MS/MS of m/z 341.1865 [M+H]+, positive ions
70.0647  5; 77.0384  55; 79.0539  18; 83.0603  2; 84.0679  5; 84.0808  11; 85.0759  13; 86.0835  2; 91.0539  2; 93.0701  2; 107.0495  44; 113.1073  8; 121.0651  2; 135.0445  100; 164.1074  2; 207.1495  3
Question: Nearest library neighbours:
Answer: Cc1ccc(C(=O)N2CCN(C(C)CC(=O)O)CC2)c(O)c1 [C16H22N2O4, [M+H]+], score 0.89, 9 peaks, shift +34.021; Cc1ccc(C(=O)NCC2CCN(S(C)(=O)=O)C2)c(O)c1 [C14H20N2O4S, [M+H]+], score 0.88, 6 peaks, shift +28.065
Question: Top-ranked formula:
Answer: C20H24N2O3
Question: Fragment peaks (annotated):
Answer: 135.0445 C8H7O2+; 107.0495 C7H7O+; 77.0384 C6H5+
Question: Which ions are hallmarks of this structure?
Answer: 77.0384 = phenyl
Question: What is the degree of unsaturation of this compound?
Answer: 10
Question: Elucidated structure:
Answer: c1c(C)ccc(C(=O)N2CCN(CCOc3ccccc3)CC2)c1O
Question: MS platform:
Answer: Bruker timsTOF Pro 2
Question: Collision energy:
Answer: 60 eV
Question: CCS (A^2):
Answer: 189.4
